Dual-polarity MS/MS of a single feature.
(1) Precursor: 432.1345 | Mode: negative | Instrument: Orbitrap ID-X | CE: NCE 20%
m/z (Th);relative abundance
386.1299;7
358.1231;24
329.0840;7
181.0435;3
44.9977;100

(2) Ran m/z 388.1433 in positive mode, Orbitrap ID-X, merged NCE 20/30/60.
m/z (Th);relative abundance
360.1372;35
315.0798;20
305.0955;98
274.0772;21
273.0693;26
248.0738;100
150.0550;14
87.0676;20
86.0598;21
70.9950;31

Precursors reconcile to 387.1363 from 432.1345 as [M+HCOO]-, 387.1360 from 388.1433 as [M+H]+.
formula	C18H21N5O3S
fragments	from the [M+H]+ precursor, 86.0598 C4H8NO+
smiles	CCNC(=O)Cn1cc(-c2csc(-c3ccc(OCC)c(OC)c3)n2)nn1
